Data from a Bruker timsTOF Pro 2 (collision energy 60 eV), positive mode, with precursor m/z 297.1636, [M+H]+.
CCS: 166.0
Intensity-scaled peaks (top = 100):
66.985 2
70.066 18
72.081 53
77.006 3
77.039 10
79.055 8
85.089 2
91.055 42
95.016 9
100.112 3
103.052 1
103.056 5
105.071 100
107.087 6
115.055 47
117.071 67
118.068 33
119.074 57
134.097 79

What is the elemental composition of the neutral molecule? C15H24N2O2S. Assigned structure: C1Cc2ccccc2CN1C(C)(C)CNS(=O)(=O)CC.
